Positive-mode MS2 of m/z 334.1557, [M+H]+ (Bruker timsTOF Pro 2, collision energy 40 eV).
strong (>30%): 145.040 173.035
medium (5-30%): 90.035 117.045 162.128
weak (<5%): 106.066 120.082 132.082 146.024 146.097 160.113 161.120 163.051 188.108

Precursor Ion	C20H20N3O2+
Fragments	173.035 C9H5N2O2+; 162.128 C11H16N+; 145.040 C8H5N2O+; 120.082 C8H10N+; 117.045 C7H5N2+; 90.035 C6H4N+
Formula	C20H19N3O2
Rdbe	13
Groups	amide, benzene ring
Smiles	CC1CCCN(C(=O)c2n[nH]c(=O)c3ccccc23)c2ccccc21
Name	4-(5-methyl-2,3,4,5-tetrahydro-1H-1-benzazepine-1-carbonyl)-1,2-dihydrophthalazin-1-one
